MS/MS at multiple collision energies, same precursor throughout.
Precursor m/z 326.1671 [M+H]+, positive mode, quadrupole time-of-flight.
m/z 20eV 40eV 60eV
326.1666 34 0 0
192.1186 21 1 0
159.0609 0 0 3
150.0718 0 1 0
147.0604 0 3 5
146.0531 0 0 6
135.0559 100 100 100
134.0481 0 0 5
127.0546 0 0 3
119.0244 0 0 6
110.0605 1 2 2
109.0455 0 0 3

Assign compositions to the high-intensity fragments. 192.1186 C12H15FN+, 135.0559 C7H7N2O+
Assigned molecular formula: C19H20FN3O
Compound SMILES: Cc1cc(NC(=O)N2CCC(=Cc3cccc(F)c3)CC2)ccn1
